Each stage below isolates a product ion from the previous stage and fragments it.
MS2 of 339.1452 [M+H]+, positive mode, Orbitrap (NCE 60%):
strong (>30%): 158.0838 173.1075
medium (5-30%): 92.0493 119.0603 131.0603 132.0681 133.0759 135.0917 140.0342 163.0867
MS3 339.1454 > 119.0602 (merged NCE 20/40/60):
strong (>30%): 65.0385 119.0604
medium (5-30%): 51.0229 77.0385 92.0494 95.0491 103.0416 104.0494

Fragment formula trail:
C18H19N4O3+ -(C11H12N2O3)-> C7H7N2+
Question: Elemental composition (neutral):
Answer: C18H18N4O3
Question: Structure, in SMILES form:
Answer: CC(C)C(NC(=O)c1ccc(C(=O)O)cn1)c1nc2ccccc2[nH]1
